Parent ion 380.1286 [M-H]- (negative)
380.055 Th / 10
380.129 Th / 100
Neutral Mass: 381.1358
Formula: C17H23N3O5S
Instrument: Orbitrap ID-X
Collision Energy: NCE 20
